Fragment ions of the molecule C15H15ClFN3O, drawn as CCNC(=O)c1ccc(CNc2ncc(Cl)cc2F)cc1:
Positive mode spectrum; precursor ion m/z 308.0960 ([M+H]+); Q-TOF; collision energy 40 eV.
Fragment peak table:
              m/z RelativeIntensity        annotation
          159.012                17        C6H5ClFN2+
          150.092                 3          C9H12NO+
          106.066               100            C7H8N+
           94.066                 6            C6H8N+
